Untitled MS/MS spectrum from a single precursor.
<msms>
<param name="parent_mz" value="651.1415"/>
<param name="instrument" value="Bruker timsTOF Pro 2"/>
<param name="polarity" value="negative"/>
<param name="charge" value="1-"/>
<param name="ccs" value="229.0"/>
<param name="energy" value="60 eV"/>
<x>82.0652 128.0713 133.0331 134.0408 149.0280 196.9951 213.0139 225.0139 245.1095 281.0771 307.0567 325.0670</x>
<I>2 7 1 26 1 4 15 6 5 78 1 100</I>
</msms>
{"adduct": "[2M-H]-", "formula": "C14H15FN2O4S", "smiles": "CC1(C(=O)O)CCN(S(=O)(=O)c2c[nH]c3cccc(F)c23)C1"}
